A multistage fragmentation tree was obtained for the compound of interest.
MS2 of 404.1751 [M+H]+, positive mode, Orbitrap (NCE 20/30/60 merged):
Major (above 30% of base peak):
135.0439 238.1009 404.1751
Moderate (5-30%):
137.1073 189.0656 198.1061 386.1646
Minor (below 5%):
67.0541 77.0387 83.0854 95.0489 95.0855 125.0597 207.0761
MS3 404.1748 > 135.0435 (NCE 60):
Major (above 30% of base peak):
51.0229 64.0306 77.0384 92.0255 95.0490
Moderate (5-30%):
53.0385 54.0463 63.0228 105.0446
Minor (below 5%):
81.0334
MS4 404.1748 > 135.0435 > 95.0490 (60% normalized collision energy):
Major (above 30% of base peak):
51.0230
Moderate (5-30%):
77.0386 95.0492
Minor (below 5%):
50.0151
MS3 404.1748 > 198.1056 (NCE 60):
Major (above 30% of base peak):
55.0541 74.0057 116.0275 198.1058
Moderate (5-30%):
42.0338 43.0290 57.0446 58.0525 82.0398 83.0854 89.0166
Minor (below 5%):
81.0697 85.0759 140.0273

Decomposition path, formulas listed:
C19H26N5O3S+ -(C11H19N5OS)-> C8H7O2+ -(C2O)-> C6H7O+
C19H26N5O3S+ -(C10H10N2O3)-> C9H16N3S+
Give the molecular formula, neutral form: C19H25N5O3S. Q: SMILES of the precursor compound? COc1ccc(C(=O)NNC(=O)CSc2nnc(C3CCCCC3)n2C)cc1. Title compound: 2-[(5-cyclohexyl-4-methyl-4H-1,2,4-triazol-3-yl)sulfanyl]-N'-(4-methoxybenzoyl)acetohydrazide.
